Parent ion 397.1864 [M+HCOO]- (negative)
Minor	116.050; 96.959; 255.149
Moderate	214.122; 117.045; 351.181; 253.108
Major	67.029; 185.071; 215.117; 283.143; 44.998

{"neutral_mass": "352.1899", "candidate_formulas": "C13H21FN10O (-0.5 ppm), C15H25ClN8 (-2.5 ppm), C20H24N4O2 (-4.9 ppm); 20 CHNOPSFCl formulas within 5 ppm", "formula": "C20H24N4O2", "rdbe": "11", "name": "3,3-DIMETHYL-N-(4-{5-METHYL-4-[(1H-PYRAZOL-1-YL)METHYL]-1,3-OXAZOL-2-YL}PHENYL)BUTANAMIDE", "smiles": "Cc1oc(-c2ccc(NC(=O)CC(C)(C)C)cc2)nc1Cn1cccn1", "instrument": "Orbitrap ID-X", "collision_energy": "60% (normalized)"}
